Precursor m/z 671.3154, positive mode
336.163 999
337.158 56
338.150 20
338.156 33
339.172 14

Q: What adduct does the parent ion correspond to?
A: [2M+H]+
Q: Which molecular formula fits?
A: C18H25NO3S
Q: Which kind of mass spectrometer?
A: Bruker timsTOF Pro 2
Q: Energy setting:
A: 20 eV
Q: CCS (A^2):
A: 280.0
